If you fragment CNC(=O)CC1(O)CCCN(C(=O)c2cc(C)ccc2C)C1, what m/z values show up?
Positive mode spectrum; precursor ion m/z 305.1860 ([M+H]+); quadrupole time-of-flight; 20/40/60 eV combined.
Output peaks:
strong (>30%): 105.071 [C8H9+] 133.066 [C9H9O+]
medium (5-30%): 77.040 [C6H5+] 79.056 [C6H7+] 96.082 [C6H10N+] 103.055 [C8H7+] 155.119 [C8H15N2O+] 287.177 [C17H23N2O2+] 305.186 [C17H25N2O3+]
